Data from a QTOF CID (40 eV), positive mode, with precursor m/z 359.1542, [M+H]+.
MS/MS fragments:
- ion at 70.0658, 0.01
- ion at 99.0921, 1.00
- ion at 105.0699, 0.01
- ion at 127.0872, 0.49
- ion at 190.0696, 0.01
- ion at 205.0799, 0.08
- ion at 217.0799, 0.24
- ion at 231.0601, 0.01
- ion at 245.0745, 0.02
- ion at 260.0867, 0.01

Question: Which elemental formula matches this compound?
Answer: C18H22N4O2S
Question: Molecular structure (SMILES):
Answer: Cc1cccc(Cc2cnc(NC(=O)CN3CCN(C)C(=O)C3)s2)c1
